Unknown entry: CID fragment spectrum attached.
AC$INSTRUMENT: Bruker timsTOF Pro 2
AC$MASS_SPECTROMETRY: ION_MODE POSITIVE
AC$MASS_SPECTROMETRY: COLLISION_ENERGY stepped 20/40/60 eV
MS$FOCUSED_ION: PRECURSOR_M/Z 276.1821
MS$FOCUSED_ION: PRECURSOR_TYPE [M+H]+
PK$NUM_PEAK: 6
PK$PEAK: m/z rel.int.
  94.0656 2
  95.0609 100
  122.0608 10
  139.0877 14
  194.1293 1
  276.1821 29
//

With [M+H]+ as the ion type, we get M = 276.1821 - 1.0073 = 275.1748.
Mass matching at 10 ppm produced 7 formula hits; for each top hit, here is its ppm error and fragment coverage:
C14H21N5O +0.8 ppm, 100%
C11H22FN5O2 -3.4 ppm, 99%
C12H26N3O2P -5.2 ppm, 91%
Note: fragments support C14H21N5O best. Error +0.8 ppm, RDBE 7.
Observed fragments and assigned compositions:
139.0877 C7H11N2O+, loss of C7H11N3
122.0608 C7H8NO+, loss of C7H14N4
95.0609 C5H7N2+, loss of C9H15N3O
Fragments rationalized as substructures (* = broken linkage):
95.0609 *Cc1ccnn1C
The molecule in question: (2S,3S)-2-methyl-3-(5-methyl-1,3,4-oxadiazol-2-yl)-1-[(1-methyl-1H-pyrazol-5-yl)methyl]piperidine (C14H21N5O), SMILES Cc1nnc(C2CCCN(Cc3ccnn3C)C2C)o1.
